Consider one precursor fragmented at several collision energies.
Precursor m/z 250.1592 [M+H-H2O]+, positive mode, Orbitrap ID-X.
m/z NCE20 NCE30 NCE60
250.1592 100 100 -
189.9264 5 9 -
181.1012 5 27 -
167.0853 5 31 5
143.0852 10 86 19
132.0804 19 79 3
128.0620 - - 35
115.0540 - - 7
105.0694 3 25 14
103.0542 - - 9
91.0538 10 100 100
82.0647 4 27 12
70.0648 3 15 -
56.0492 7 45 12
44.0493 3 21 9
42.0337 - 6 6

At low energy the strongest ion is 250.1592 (C18H20N+), but at high energy 91.0538 (C7H7+) outgrows it.
1. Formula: C18H21NO
2. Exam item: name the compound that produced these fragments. Azacyclonol
3. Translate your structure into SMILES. OC(c1ccccc1)(c1ccccc1)C1CCNCC1
